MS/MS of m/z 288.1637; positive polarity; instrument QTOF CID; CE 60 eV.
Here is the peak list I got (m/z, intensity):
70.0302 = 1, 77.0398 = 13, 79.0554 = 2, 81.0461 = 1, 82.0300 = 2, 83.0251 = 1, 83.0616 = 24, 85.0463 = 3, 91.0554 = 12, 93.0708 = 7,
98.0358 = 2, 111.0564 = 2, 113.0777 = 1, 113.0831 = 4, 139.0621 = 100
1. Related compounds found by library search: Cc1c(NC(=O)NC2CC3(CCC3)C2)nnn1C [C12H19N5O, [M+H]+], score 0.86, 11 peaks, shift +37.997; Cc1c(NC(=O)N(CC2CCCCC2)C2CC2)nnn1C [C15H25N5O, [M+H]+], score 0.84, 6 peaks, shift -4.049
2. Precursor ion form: [M+H]+
3. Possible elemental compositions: C12H19F2N5O (+2.3 ppm), C14H25NO3S (+3.2 ppm), C15H18FN5 (+6.3 ppm), C11H23F2NO5 (+6.9 ppm); 11 CHNOPSFCl formulas within 10 ppm
4. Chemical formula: C12H19F2N5O
5. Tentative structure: Cc1c(NC(=O)NCC2CCCCC2(F)F)nnn1C
